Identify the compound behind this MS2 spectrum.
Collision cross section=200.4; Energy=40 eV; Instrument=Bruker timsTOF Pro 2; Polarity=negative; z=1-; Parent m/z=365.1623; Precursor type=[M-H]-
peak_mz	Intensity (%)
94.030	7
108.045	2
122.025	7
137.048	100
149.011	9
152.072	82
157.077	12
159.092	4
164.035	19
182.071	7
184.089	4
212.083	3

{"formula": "C20H22N4O3", "name": "N-(3,5-dimethoxyphenyl)-2-{[2-methyl-5-(1H-pyrazol-1-yl)phenyl]amino}acetamide", "smiles": "COc1cc(NC(=O)CNc2cc(-n3cccn3)ccc2C)cc(OC)c1"}
